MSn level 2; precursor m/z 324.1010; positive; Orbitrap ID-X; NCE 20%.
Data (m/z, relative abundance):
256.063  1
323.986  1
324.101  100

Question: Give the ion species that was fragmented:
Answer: [M+H]+
Question: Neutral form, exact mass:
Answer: 323.0938
Question: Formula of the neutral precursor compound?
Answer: C17H14ClN5
Question: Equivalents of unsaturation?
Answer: 13
Question: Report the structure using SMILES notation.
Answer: Cc1cc(-n2ccnc2)n2nc(C)c(-c3ccc(Cl)cc3)c2n1
